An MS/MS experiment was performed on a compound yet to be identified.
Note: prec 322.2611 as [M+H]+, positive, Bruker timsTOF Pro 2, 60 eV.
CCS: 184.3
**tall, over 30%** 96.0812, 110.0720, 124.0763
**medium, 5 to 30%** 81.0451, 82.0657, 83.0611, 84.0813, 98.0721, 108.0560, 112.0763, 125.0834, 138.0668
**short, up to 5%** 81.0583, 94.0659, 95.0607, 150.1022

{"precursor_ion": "C17H32N5O+", "diagnostic_ions": "84.0813 = tetrahydropyridinium (piperidine type)", "formula": "C17H31N5O", "rdbe": "5", "groups": "amide, tertiary amine, piperidine, pyrazole", "smiles": "Cc1cc(NC(=O)CN2CCCC(N(C)C)C2)n(C(C)(C)C)n1", "name": "N-(1-tert-butyl-3-methyl-1H-pyrazol-5-yl)-2-[3-(dimethylamino)piperidin-1-yl]acetamide"}
